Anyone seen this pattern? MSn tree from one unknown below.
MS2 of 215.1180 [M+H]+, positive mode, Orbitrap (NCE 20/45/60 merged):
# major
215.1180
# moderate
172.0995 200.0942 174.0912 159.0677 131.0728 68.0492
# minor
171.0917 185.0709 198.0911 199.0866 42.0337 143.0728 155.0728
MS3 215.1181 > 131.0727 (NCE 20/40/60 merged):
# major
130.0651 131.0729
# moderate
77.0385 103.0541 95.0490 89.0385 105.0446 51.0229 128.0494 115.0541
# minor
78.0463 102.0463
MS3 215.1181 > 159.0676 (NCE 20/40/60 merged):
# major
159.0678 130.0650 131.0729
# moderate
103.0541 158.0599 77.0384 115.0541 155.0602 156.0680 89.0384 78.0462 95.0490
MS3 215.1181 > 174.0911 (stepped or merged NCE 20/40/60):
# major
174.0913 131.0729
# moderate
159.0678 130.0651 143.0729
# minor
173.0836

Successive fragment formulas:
C13H15N2O+ -(C4H6NO)-> C9H9N+
C13H15N2O+ -(C3H6N)-> C10H9NO+
C13H15N2O+ -(C2H3N)-> C11H12NO+
Formula: C13H14N2O
Np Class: Alkaloids; Tryptophan alkaloids
Name: harmaline
Smiles: [nH]1c2c(c3ccc(OC)cc13)CCN=C2C
